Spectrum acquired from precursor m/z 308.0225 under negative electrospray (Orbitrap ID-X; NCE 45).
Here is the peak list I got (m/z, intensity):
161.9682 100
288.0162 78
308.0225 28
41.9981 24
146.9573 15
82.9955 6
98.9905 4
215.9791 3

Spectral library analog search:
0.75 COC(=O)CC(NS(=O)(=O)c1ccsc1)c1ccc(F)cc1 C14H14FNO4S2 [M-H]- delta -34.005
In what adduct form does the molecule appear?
[M-H]-
Which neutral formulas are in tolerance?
C8H11F4NO5S (+1.2 ppm), C11H13F2NO3S2 (-2.3 ppm), C9H5ClFN9O (+2.6 ppm); 34 CHNOPSFCl formulas within 5 ppm
Best-fit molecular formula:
C11H13F2NO3S2
Annotate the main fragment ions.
288.0162 C11H11FNO3S2-; 215.9791 C7H6NO3S2-; 161.9682 C4H4NO2S2-; 146.9573 C4H3O2S2-; 41.9981 CNO-
Which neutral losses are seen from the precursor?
FH (hydrogen fluoride) to 288.0162
Which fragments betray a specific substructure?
41.9981 = cyanate
Write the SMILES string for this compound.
FC1(F)CCCC(C(=O)NS(=O)(=O)c2ccsc2)C1
